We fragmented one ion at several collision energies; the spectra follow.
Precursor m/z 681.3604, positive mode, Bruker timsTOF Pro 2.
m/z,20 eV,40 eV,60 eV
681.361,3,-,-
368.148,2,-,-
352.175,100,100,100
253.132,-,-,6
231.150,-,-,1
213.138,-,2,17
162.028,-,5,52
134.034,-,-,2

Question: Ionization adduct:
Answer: [2M+Na]+
Question: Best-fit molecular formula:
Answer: C17H23N5O2
Question: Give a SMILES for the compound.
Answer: Cn1cnn(CC(=O)N(CC2CCCCC2)c2ccccn2)c1=O
